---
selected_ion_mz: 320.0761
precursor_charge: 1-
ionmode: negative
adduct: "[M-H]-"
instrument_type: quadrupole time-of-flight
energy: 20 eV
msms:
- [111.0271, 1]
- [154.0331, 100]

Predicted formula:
C16H16FNO3S
Elucidated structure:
CCc1ccsc1C(=O)NCC(C(=O)O)c1ccc(F)cc1
